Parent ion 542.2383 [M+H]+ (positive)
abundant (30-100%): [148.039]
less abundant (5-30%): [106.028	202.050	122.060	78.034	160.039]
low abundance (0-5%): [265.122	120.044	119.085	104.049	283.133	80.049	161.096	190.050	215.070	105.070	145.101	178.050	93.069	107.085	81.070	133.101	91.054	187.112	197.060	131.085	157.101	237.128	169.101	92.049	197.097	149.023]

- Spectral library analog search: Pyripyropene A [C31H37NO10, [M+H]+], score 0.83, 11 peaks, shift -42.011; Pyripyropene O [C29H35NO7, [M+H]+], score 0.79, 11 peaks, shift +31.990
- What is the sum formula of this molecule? C29H35NO9
- Which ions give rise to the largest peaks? 202.050 C11H8NO3+; 160.039 C9H6NO2+; 119.085 C9H11+; 80.049 C5H6N+; 78.034 C5H4N+
- Deduced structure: CC(=O)OCC1(C)C(OC(C)=O)CCC2(C)C1CC(O)C1(C)Oc3cc(-c4cccnc4)oc(=O)c3C(O)C21
- State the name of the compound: 7-deacetylpyripyropene A
- Most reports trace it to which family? Trichocomaceae
- Instrument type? Orbitrap ID-X
- Which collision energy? NCE 60%
